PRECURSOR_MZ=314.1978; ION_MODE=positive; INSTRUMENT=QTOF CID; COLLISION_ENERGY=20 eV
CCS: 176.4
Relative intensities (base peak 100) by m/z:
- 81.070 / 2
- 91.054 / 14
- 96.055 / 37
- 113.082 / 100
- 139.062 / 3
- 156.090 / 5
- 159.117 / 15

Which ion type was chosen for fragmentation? [M+H]+
Assigned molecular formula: C17H23N5O
Detected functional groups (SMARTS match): urea; benzene ring
Molecular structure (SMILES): CC(NC(=O)NC(c1ccccc1)C1CCCC1)c1nc[nH]n1
